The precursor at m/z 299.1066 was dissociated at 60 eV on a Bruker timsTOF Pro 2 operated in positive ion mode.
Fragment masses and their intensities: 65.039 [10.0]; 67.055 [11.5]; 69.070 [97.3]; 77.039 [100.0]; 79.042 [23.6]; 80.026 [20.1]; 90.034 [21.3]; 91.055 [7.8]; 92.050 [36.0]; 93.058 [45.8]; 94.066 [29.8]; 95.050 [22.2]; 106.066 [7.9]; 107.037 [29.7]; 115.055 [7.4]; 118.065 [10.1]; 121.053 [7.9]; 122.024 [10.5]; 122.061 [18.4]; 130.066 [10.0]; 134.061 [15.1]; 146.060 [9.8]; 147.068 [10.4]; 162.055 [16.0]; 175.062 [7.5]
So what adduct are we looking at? [M+H]+. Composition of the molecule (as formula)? C13H18N2O4S. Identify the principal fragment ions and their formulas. 95.050 C6H7O+; 94.066 C6H8N+; 93.058 C6H7N+; 92.050 C6H6N+; 90.034 C6H4N+; 79.042 C5H5N+; 77.039 C6H5+; 69.070 C5H9+. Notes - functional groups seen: amide; methoxy; sulfonamide; benzene ring. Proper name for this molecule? N-(2-methoxy-5-sulfamoylphenyl)cyclopentanecarboxamide. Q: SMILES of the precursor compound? COc1ccc(S(N)(=O)=O)cc1NC(=O)C1CCCC1.
